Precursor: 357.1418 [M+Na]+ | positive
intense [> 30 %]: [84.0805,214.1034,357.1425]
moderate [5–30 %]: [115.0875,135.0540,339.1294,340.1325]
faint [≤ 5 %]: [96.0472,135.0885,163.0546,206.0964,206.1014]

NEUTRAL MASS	334.1529
FORMULA	C17H22N2O5
FRAGMENTS	339.1294 C17H20N2NaO4+, 115.0875 C5H11N2O+, 84.0805 C5H10N+
SMILES	COCC1(C(N)=O)CCCN1C(=O)c1ccc2c(c1)OCCCO2
INSTRUMENT	Bruker timsTOF Pro 2
COLLISION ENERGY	40 eV
CCS	185.4
